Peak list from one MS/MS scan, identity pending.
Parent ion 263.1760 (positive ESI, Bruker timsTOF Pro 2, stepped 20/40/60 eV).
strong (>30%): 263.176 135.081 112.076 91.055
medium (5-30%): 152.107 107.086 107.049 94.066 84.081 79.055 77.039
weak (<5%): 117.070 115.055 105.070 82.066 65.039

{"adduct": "[M+H]+", "formula": "C15H22N2O2", "name": "N-[(2-ethoxyphenyl)methyl]piperidine-4-carboxamide", "smiles": "CCOc1ccccc1CNC(=O)C1CCNCC1"}
